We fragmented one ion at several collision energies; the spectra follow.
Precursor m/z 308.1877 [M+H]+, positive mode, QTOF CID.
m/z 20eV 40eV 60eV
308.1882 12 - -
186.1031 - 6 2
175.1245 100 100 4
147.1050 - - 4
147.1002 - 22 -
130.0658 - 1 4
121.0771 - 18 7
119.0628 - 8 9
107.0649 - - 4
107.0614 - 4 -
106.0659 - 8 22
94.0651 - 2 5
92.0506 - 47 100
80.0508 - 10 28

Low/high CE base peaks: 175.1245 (C11H15N2+) / 92.0506 (C6H6N+).
Molecular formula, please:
C18H21N5
Write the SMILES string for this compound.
c1cc(CN2CCC(N(C)c3ccc(C#N)cn3)CC2)ccn1
